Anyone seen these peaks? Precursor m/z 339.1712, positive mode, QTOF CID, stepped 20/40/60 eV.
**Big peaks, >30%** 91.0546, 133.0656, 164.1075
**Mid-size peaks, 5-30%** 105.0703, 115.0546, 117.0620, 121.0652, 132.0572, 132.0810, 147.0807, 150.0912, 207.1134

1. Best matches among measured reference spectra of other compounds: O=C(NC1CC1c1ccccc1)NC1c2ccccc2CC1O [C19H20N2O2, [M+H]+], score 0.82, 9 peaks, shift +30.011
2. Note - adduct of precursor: [M+H]+
3. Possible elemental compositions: C20H22N2O3 (+2.6 ppm), C10H20F6N6 (-4.3 ppm), C17H26ClF3O (+4.4 ppm), C15H20F2N6O (-8.1 ppm); 45 CHNOPSFCl formulas within 10 ppm
4. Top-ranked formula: C20H22N2O3
5. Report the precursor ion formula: C20H23N2O3+
6. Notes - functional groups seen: alcohol, methoxy, urea, benzene ring
7. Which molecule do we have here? 1-(2-hydroxy-2,3-dihydro-1H-inden-1-yl)-3-[2-(2-methoxyphenyl)cyclopropyl]urea
8. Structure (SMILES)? C1C(NC(=O)NC2c3ccccc3CC2O)C1c1ccccc1OC
